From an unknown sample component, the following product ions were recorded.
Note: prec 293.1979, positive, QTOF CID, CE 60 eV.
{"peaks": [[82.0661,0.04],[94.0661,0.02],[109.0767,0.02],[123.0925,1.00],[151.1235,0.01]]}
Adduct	[M+H]+
Formula	C15H24N4O2
Rdbe	6
Smiles	CNC(=O)C1CN(C(=O)C(C)Cc2c(C)nn(C)c2C)C1
